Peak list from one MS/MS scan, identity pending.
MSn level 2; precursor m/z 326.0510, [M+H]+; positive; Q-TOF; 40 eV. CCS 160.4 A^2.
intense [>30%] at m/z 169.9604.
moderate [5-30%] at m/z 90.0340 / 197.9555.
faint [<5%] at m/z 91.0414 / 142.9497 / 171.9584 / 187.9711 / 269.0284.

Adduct [M+H]+ -> M = 326.0510 - 1.0073 = 325.0437 Da
Allowing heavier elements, C13H16BrN3O2 fits at +3.5 ppm (RDBE 7).
Peak-by-peak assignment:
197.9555 C7H5BrNO+, loss of C6H12N2O
169.9604 C6H5BrN+, loss of C7H12N2O2
91.0414 C6H5N+, loss of C7H12BrN2O2
90.0340 C6H4N+, loss of C7H13BrN2O2
Putative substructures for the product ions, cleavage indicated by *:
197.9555 *C(=O)c1nc(C)ccc1Br
169.9604 *c1nc(C)ccc1Br
91.0414 *c1ccc(C)nc1*
90.0340 *c1ccc(C)nc1*
ID: CCN(C(=O)c1nc(C)ccc1Br)C1CCNC1=O  FORMULA: C13H16BrN3O2
